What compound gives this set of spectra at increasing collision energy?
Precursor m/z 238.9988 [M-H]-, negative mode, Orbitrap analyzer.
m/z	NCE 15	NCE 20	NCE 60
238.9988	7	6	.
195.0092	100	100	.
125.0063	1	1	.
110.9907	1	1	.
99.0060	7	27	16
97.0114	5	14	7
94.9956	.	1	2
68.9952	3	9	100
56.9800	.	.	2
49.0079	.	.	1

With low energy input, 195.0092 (C7H6F3OS-) is the prominent product ion; with high energy input, 68.9952 (CF3-) is.
{"fragments": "195.0092 C7H6F3OS-; 99.0060 C2H2F3O-; 97.0114 C5H5S-; 68.9952 CF3-", "formula": "C8H7F3O3S", "smiles": "c1(COCC(F)(F)F)ccc(C(=O)O)s1"}
